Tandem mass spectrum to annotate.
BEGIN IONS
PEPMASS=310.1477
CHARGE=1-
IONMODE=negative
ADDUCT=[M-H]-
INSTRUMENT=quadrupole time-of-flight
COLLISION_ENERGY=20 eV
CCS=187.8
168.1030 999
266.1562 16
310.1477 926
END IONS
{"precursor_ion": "C16H24NO3S-", "formula": "C16H25NO3S", "smiles": "O=C(O)C1CC2CCCCC2N1C(=O)CC1CCSCC1"}
